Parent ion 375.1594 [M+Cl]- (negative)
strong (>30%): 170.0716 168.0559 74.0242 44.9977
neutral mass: 340.1899
candidate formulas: C19H24N4O2 (+0.2 ppm), C13H30Cl2N6 (-2.7 ppm), C16H25FN4O3 (-3.1 ppm), C16H30F2O3S (+4.8 ppm); 19 CHNOPSFCl formulas within 5 ppm
formula: C19H24N4O2
fragments: 170.0716 C10H8N3-, 74.0242 C2H4NO2-
smiles: O=C(COC1CCCCC1)N1CCc2[nH]cnc2C1c1cccnc1
instrument: Orbitrap ID-X
collision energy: NCE 60%
